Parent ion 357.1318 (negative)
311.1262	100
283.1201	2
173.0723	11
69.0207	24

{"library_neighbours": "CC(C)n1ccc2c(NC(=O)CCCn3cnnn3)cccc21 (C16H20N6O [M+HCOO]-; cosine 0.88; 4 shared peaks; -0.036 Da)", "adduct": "[M+HCOO]-", "formula": "C15H16N6O2", "precursor_ion": "C16H17N6O4-", "neutral_losses": "CH2O2 (formic acid from the adduct) to 311.1262", "groups": "amide; benzene ring; pyridine", "smiles": "Cc1cc(=O)[nH]c2cc(NC(=O)CCCn3cnnn3)ccc12", "instrument": "Orbitrap ID-X", "collision_energy": "NCE 15"}
